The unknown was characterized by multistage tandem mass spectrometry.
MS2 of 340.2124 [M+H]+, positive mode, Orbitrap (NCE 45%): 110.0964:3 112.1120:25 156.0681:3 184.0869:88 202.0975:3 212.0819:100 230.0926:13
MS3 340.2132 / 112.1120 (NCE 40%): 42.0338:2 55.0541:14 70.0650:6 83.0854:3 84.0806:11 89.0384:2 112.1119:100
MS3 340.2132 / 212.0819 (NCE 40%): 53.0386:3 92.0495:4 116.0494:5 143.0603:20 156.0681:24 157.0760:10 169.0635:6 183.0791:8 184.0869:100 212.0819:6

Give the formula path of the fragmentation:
C19H26N5O+, minus C12H12N4O gives C7H14N+
C19H26N5O+, minus C7H16N2 gives C12H10N3O+
FORMULA: C19H25N5O
SMILES: c1cc(Nc2ccc(C)nn2)cc(C(=O)NCC2(C)CCNCC2)c1
